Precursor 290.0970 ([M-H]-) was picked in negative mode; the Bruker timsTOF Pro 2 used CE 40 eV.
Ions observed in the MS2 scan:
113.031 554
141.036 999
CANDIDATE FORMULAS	C14H17N3O2S (+0.4 ppm), C22H13N (-1.8 ppm), C9H12F3N7O (-4.3 ppm), C13H22ClNO2S (-5.8 ppm), C14H14FN3O3 (+8.1 ppm); 35 CHNOPSFCl formulas within 10 ppm
FORMULA	C14H17N3O2S
FRAGMENTS	141.036 C7H9OS-
SMILES	CC(C)c1n[nH]c(SCc2ccc(C(=O)OC)cc2)n1
NAME	methyl 4-({[3-(propan-2-yl)-1H-1,2,4-triazol-5-yl]sulfanyl}methyl)benzoate
